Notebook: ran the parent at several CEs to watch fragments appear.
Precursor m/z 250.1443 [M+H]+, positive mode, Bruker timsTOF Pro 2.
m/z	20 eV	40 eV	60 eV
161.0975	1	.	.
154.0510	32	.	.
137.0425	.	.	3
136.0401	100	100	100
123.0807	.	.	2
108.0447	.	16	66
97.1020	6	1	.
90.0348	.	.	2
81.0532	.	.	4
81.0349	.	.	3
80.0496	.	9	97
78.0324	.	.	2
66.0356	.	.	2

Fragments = 154.0510 C7H8NO3+, 136.0401 C7H6NO2+, 108.0447 C6H6NO+, 80.0496 C5H6N+
Formula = C14H19NO3
Smiles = Cc1ccc(C(=O)OCC2CCCCC2)c(=O)[nH]1
